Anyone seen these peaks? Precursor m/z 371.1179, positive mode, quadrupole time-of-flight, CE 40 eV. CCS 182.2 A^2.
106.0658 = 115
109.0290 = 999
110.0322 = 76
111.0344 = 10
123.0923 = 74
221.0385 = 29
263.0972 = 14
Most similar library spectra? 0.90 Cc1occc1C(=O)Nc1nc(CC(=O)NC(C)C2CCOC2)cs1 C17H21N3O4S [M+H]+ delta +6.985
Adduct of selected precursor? [M+H]+
Candidate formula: C18H18N4O3S
Which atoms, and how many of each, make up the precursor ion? C18H19N4O3S+
Substructures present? amide, pyridine, furan, thiazole
Predicted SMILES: Cc1occc1C(=O)Nc1nc(CC(=O)NCCc2cccnc2)cs1
